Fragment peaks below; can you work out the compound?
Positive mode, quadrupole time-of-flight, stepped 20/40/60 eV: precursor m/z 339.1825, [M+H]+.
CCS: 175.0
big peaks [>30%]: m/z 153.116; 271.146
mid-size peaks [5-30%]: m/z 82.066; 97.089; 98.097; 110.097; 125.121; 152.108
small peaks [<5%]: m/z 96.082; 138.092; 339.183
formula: C19H22N4O2
smiles: c1ccnn1CC1CCCCN1C(=O)C(C)Oc1cccc(C#N)c1
